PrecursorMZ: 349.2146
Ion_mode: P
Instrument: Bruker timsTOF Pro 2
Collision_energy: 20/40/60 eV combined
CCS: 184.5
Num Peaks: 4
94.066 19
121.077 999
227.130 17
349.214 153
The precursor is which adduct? [M+H]+. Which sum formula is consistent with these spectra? C20H24N6. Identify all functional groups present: tertiary amine, benzene ring, piperidine, pyrazole. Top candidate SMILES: C1CC(c2nc(-c3ccccc3)n[nH]2)CCN1Cc1cnn2c1CCC2.
